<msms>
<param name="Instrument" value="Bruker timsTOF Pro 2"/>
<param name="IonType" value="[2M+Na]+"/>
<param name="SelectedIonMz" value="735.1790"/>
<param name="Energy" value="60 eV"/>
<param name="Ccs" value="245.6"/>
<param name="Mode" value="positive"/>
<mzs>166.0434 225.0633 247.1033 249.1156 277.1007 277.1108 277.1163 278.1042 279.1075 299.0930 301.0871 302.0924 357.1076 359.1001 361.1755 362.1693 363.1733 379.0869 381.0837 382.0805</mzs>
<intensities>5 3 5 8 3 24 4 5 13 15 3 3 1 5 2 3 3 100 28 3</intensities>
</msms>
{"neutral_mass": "356.0961", "formula": "C16H21ClN2O3S", "fragments": "277.1007 C14H17N2O2S+", "name": "1-(3-chlorophenyl)-3-(3-methanesulfonylpiperidin-1-yl)pyrrolidin-2-one", "smiles": "CS(=O)(=O)C1CCCN(C2CCN(c3cccc(Cl)c3)C2=O)C1"}
